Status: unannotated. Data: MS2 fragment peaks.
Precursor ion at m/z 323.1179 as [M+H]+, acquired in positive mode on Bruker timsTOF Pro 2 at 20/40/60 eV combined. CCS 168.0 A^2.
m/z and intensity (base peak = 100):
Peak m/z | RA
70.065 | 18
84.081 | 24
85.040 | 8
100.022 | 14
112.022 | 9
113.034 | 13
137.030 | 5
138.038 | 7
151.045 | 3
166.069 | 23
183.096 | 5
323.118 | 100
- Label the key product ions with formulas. 166.069 C9H12NS+; 138.038 C7H8NS+; 113.034 C4H5N2O2+; 112.022 C5H6NS+; 100.022 C4H6NS+; 85.040 C3H5N2O+; 84.081 C5H10N+; 70.065 C4H8N+
- Which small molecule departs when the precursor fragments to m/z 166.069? C5H7N3O3
- what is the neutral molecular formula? C14H18N4O3S
- Key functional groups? amide; imide; urea; piperidine; thiazole
- Structure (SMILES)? Cc1csc(C2CCCCN2C(=O)CN2C(=O)CNC2=O)n1
